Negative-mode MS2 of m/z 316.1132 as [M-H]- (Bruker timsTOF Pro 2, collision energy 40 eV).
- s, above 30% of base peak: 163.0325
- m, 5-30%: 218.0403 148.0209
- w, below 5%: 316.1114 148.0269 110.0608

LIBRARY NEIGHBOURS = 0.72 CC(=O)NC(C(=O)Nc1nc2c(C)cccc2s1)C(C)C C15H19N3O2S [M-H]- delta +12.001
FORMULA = C16H19N3O2S
FRAGMENTS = 218.0403 C10H8N3OS-, 163.0325 C8H7N2S-, 110.0608 C6H8NO-
SMILES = Cc1ccc2nc(NC(=O)C3NCC34CCOCC4)sc2c1
